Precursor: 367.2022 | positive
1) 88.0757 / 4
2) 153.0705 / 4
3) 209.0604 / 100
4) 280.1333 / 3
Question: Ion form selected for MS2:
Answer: [M+H]+
Question: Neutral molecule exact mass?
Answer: 366.1943
Question: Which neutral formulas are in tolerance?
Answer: C15H32ClN4O2P (-0.6 ppm), C22H26N2O3 (+1.6 ppm), C12H30N8OS2 (-9.5 ppm); 51 CHNOPSFCl formulas within 10 ppm
Question: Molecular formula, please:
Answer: C22H26N2O3
Question: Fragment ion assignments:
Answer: 209.0604 C14H9O2+; 153.0705 C12H9+; 88.0757 C4H10NO+
Question: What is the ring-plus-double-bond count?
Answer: 11
Question: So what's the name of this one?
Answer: 3-methyl-N-[2-methyl-2-(morpholin-4-yl)propyl]naphtho[1,2-b]furan-2-carboxamide
Question: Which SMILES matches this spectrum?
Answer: Cc1c(C(=O)NCC(C)(C)N2CCOCC2)oc2c1ccc1ccccc12
Question: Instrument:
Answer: Bruker timsTOF Pro 2
Question: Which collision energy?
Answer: 40 eV
Question: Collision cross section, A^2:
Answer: 193.9
